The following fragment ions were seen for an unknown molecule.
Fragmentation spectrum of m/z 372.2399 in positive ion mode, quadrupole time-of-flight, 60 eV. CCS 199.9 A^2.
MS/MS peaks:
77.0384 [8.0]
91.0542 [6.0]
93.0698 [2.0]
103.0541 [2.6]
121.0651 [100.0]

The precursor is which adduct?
[M+H]+
State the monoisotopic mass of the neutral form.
371.2321
Which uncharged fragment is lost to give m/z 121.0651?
C12H21N5O
Suggest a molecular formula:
C20H29N5O2
RDBE:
9
Anyone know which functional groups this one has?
urea, benzene ring, piperidine
Annotation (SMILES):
CCCOc1ccc(CNC(=O)N2CCCC(Cn3ccnn3)C2)c(C)c1
